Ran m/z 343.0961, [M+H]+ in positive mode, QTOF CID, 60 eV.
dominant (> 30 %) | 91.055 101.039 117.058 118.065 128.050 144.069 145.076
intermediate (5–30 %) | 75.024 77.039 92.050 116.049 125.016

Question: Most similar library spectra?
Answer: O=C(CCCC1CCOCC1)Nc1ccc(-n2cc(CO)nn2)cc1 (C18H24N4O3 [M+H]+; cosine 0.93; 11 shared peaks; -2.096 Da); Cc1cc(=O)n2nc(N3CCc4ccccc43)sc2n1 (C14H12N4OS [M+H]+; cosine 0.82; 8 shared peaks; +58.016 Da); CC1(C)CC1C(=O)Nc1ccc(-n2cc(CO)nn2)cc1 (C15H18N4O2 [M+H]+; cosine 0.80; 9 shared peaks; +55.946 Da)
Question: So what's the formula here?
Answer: C17H15ClN4O2
Question: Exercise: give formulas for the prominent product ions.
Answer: 125.016 C7H6Cl+, 118.065 C8H8N+, 117.058 C8H7N+, 101.039 C8H5+, 91.055 C7H7+
Question: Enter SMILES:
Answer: Cc1c(Cl)cccc1C(=O)Nc1ccc(-n2cc(CO)nn2)cc1
Question: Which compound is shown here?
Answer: 3-chloro-N-{4-[4-(hydroxymethyl)-1H-1,2,3-triazol-1-yl]phenyl}-2-methylbenzamide
